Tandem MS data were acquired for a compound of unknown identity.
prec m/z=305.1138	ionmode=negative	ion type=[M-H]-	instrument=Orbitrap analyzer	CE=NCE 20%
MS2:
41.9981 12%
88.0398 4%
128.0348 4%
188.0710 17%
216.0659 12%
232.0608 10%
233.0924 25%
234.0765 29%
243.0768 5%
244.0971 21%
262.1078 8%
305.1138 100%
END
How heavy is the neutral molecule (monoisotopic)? 306.1216
What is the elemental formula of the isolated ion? C15H17N2O5-
Major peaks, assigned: 244.0971 C14H14NO3-; 233.0924 C12H13N2O3-; 188.0710 C11H10NO2-
What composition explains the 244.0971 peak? C14H14NO3-
m/z 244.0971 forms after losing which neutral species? CH3NO2
Are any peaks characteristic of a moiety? 41.9981 = cyanate
Write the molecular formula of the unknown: C15H18N2O5
Anyone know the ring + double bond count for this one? 8
Please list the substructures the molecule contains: ester; amide; lactam; alcohol; methoxy; benzene ring
Proposed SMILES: COC(=O)c1ccc2c(c1)CCC(NC(=O)C(C)O)C(=O)N2
